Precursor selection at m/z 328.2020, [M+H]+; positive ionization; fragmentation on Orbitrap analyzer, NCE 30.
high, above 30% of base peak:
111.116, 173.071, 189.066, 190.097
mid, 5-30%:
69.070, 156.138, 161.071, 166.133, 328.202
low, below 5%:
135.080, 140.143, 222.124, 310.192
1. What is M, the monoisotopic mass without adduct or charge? 327.1947
2. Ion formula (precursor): C19H26N3O2+
3. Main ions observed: 190.097 C10H12N3O+, 173.071 C10H9N2O+, 111.116 C8H15+
4. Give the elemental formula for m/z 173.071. C10H9N2O+
5. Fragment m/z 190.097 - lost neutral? C9H14O
6. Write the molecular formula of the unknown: C19H25N3O2
7. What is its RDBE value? 9
8. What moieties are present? amide, benzene ring
9. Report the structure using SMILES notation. CC1(C)CCC(C(=O)NCCc2nnc(-c3ccccc3)o2)CC1
